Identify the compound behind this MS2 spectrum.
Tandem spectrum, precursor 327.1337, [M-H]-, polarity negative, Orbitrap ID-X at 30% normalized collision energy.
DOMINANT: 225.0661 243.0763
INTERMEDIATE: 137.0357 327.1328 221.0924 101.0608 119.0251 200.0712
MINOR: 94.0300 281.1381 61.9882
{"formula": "C18H20N2O4", "groups": "amide, alcohol, benzene ring, pyridine", "smiles": "c1(=O)cc(C(O)c2ccccc2)n(C(=O)CC(C)C)cc1C(N)=O"}
